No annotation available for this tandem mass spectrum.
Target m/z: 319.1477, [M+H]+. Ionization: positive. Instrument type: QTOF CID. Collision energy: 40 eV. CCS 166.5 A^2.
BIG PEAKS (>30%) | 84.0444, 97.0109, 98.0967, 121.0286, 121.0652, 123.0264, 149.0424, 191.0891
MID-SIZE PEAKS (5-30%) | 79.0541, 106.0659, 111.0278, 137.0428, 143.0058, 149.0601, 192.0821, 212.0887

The [M+H]+ assignment implies a neutral mass of 319.1477 - 1.0073 = 318.1404 Da.
46 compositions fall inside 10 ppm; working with C17H22N2O2S (+0.7 ppm; RDBE 8).
Peak-by-peak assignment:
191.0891 C12H15S+, loss of C5H8N2O2
149.0424 C9H9S+, loss of C8H14N2O2
123.0264 C7H7S+, loss of C10H16N2O2
121.0652 C8H9O+, loss of C9H14N2OS
121.0286 C7H5O2+, loss of C10H18N2S
111.0278 C6H7S+, loss of C11H16N2O2
98.0967 C6H12N+, loss of C11H11NO2S
84.0444 C4H6NO+, loss of C13H17NOS
79.0541 C6H7+, loss of C11H16N2O2S
Fragments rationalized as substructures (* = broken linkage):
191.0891 *CCCCCC(*)C=Cc1cccs1
149.0424 *CCC(*)C=Cc1cccs1
123.0264 *C(*)C=Cc1cccs1
111.0278 *C=Cc1cccs1
These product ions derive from O=C1CCC(C(=O)N2CCCCCC2C=Cc2cccs2)N1, molecular formula C17H22N2O2S.
